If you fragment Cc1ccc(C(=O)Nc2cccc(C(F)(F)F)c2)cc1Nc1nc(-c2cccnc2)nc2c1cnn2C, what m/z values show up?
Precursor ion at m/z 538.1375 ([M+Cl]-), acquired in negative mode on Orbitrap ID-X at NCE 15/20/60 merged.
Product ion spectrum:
    502.1592 [100%]
    392.0170 [5%]
    341.1156 [16%]
    318.0869 [2%]
    315.1360 [4%]
    314.1043 [3%]
    274.1104 [3%]
    225.0894 [8%]
    186.0175 [2%]
    160.0378 [37%]
    156.0114 [3%]
    155.0614 [4%]
